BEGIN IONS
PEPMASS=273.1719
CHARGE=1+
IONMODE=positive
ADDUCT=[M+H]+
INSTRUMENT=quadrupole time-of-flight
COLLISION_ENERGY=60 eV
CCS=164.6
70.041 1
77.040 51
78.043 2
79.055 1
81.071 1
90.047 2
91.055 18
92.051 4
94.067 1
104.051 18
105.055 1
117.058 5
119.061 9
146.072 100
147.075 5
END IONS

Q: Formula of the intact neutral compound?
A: C15H20N4O
Q: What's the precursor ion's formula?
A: C15H21N4O+
Q: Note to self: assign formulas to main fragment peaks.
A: 146.072 C8H8N3+; 92.051 C6H6N+; 77.040 C6H5+
Q: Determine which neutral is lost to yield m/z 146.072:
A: C7H13NO
Q: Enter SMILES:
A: CC1(C)COCC1NCc1nncn1-c1ccccc1
